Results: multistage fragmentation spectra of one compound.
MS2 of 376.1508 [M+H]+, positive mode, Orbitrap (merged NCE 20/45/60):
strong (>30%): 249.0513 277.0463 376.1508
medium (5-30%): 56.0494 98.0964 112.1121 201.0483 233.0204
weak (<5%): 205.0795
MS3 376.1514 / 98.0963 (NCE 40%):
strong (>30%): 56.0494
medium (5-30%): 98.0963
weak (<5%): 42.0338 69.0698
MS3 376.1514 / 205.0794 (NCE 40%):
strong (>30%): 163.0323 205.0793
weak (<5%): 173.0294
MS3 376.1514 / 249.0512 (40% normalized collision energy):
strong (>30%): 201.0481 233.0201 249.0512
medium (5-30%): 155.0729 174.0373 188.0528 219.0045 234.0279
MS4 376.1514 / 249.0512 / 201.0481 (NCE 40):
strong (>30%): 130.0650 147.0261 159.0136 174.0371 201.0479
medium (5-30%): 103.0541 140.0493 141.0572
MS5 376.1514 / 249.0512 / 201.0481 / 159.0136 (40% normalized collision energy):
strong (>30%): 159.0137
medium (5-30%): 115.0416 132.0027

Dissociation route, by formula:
C19H26N3OS2+, minus C13H14N2OS2 gives C6H12N+
C19H26N3OS2+, minus C8H13NOS gives C11H13N2S+
C19H26N3OS2+, minus C7H13NO gives C12H13N2S2+, minus CH4S gives C11H9N2S+, minus C2H4N gives C9H5NS+
{"formula": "C19H25N3OS2", "smiles": "CC1CCN(C(=O)CSc2ncnc3sc4c(c23)CCC(C)C4)CC1"}
